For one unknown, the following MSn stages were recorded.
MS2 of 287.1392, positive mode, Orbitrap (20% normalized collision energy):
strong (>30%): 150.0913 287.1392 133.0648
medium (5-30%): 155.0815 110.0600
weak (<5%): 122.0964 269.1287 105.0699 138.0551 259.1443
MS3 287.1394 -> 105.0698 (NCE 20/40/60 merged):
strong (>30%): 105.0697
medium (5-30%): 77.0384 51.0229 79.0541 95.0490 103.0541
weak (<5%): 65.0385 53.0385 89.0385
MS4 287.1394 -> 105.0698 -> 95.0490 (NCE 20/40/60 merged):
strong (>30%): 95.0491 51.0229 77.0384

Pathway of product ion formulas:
C16H19N2O3+ -(C8H10N2O3)-> C8H9+
1. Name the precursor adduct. [M+H-H2O]+
2. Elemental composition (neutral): C16H20N2O4
3. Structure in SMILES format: Cc1noc(C)c1CC(=O)NCC1(O)CCCc2occc21
